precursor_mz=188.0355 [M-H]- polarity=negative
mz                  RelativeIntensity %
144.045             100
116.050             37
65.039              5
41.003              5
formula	C10H7NO3
fragments	144.045 C9H6NO-, 116.050 C8H6N-
neutral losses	CO2 (carbon dioxide) to 144.045
smiles	O=C(O)c1ccc2cccnc2c1O
name	8-hydroxyquinoline-7-carboxylic acid
instrument	Orbitrap ID-X
collision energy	60% (normalized)
